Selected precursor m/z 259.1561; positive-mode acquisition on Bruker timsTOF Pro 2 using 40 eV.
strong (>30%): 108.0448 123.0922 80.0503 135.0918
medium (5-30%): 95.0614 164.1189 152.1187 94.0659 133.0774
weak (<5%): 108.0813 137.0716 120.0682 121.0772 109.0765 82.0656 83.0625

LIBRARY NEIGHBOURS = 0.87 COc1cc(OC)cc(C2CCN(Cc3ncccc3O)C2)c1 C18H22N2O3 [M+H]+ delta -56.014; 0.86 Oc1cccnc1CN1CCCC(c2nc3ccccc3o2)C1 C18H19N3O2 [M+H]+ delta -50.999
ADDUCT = [M+H]+
FORMULA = C14H18N4O
FRAGMENTS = 123.0922 C7H11N2+, 108.0448 C6H6NO+, 80.0503 C5H6N+
NAME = 2-{[3-(1-methyl-1H-pyrazol-4-yl)pyrrolidin-1-yl]methyl}pyridin-3-ol
SMILES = Cn1cc(C2CCN(Cc3ncccc3O)C2)cn1
